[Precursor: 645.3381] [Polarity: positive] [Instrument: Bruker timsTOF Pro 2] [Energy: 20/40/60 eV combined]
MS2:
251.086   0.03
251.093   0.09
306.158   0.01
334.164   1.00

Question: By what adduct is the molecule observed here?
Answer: [2M+Na]+
Question: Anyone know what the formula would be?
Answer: C17H21N5O
Question: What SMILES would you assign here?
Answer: Cc1ccc2c(c1)CCN2C(=O)c1cn(CC2CCCN2)nn1
